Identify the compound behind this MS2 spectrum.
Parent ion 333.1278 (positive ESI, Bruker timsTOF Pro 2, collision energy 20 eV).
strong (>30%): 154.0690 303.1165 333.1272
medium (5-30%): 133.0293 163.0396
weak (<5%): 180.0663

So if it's [M+H]+, the molecule itself is 333.1278 - 1.0073 = 332.1205 Da.
Formula: C17H20N2O3S, +3.2 ppm, RDBE 9 (one of 74 candidates at 10 ppm).
Can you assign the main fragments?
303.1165 C16H19N2O2S+, loss of formaldehyde (CH2O)
163.0396 C9H7O3+, loss of C8H14N2S
154.0690 C8H12NS+, loss of C9H9NO3
133.0293 C8H5O2+, loss of C9H16N2OS
Substructure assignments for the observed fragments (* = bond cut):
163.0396 *C(=O)c1ccc2c(c1)COCO2
154.0690 *CCc1nc(CC)c(C)s1
133.0293 *c1ccc2c(c1)COCO2
On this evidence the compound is N-[2-(4-ethyl-5-methyl-1,3-thiazol-2-yl)ethyl]-2,4-dihydro-1,3-benzodioxine-6-carboxamide (C17H20N2O3S), SMILES CCc1nc(CCNC(=O)c2ccc3c(c2)COCO3)sc1C.
